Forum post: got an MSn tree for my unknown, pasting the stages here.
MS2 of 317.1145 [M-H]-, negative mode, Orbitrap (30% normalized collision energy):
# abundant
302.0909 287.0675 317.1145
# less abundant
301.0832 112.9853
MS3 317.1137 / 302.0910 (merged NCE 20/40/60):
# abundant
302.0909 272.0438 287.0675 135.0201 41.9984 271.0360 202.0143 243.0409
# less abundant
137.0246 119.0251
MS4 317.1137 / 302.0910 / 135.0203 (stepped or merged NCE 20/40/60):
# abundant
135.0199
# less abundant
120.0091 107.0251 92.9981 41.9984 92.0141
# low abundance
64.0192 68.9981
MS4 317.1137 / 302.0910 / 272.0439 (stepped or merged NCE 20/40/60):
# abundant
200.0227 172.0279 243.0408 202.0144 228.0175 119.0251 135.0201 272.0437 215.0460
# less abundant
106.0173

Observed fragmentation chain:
C16H17N2O5-, minus CH3 gives C15H14N2O5-, minus C9H11O3 gives C6H3N2O2-
C16H17N2O5-, minus CH3 gives C15H14N2O5-, minus C2H6 gives C13H8N2O5-
- Determine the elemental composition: C16H18N2O5
- Any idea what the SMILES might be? COc1ccc(NC(=O)c2cc(OC)c(OC)c(OC)c2)cn1
